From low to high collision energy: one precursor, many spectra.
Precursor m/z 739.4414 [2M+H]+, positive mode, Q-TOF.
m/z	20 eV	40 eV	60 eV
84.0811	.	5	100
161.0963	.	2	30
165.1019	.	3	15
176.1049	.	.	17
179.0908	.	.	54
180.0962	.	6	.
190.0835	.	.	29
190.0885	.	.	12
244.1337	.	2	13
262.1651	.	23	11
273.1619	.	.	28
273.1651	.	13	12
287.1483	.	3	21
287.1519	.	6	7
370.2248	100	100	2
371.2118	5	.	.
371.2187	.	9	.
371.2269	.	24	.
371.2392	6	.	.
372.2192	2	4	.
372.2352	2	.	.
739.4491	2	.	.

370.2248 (C20H28N5O2+) is most intense at low collision energy but is overtaken by 84.0811 (C5H10N+) at high collision energy.
What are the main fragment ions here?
370.2248 C20H28N5O2+; 262.1651 C13H20N5O+; 190.0885 C11H12NO2+; 161.0963 C11H13O+; 84.0811 C5H10N+
Based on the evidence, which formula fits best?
C20H27N5O2
Give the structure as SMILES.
COc1ccccc1C1CCCN1C(=O)c1nnn(C2CCNCC2)c1C
Which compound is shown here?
4-{4-[2-(2-methoxyphenyl)pyrrolidine-1-carbonyl]-5-methyl-1H-1,2,3-triazol-1-yl}piperidine
